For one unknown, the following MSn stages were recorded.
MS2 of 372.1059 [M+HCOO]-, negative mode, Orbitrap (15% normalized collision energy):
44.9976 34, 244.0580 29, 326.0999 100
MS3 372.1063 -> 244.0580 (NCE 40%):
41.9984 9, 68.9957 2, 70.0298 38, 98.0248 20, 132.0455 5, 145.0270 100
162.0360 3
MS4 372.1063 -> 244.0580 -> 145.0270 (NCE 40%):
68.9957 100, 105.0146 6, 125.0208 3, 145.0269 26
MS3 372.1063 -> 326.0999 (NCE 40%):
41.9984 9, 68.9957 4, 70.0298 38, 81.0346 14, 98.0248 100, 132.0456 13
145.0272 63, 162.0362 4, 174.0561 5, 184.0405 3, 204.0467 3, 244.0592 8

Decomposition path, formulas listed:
C17H17F3NO5- -(C3H9FO4)-> C14H8F2NO-
C17H17F3NO5- -(CH2O2)-> C16H15F3NO3-
1. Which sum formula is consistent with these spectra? C16H16F3NO3
2. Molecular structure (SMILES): CC(O)(CNC(=O)c1ccccc1C(F)(F)F)Cc1ccco1
